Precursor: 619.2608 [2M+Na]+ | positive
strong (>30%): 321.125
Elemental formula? C14H22N2O3S
Which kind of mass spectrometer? Bruker timsTOF Pro 2
Energy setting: 40 eV
Collision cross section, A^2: 252.5
